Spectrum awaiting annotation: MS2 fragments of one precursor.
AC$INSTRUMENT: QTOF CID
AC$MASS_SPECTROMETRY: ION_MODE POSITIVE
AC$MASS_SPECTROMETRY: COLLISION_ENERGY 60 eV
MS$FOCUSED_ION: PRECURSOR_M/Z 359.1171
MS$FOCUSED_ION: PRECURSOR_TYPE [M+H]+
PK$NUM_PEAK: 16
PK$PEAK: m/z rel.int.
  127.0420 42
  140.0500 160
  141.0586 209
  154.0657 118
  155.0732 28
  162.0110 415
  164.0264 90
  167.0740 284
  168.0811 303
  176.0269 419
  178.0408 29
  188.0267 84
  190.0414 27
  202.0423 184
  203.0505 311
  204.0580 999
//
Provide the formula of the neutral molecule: C19H19ClN2O3
Candidate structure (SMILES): O=C(O)C1CCN(C(=O)c2cc(C3CC3)nc3ccc(Cl)cc23)CC1
State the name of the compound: 1-(6-chloro-2-cyclopropylquinoline-4-carbonyl)piperidine-4-carboxylic acid
